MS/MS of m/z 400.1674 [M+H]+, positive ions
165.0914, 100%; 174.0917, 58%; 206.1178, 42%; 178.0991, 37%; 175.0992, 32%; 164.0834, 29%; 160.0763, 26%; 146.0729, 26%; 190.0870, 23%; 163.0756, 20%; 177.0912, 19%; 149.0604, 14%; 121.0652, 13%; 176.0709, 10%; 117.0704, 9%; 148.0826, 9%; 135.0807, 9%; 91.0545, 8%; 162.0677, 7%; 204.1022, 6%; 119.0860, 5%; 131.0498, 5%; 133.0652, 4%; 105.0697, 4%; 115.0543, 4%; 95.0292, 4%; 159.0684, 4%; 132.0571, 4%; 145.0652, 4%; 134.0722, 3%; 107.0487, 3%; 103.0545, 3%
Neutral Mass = 399.1594
Formula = C21H22FN3O4
Precursor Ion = C21H23FN3O4+
Diagnostic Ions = 121.0652 = methoxybenzyl; 91.0545 = benzyl/tropylium
Smiles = COc1cc2c(cc1OC)CN(Cc1nc(COc3ccc(F)cc3)no1)CC2
Name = 2-({3-[(4-fluorophenoxy)methyl]-1,2,4-oxadiazol-5-yl}methyl)-6,7-dimethoxy-1,2,3,4-tetrahydroisoquinoline
Instrument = Bruker timsTOF Pro 2
Collision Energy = 60 eV
Ccs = 194.3
